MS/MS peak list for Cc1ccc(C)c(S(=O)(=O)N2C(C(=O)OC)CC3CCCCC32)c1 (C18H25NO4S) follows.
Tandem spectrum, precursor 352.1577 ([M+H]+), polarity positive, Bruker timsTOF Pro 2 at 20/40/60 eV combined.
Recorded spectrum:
m/z (Th): 352.1579; 292.1371; 169.0326; 167.1074; 135.0813; 124.1129; 107.0861; 105.0708; 103.0550; 81.0704; 79.0546; 77.0389
INTENSITY: 22; 70; 13; 18; 12; 9; 13; 100; 12; 7; 28; 15
Ion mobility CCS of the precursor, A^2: 173.9
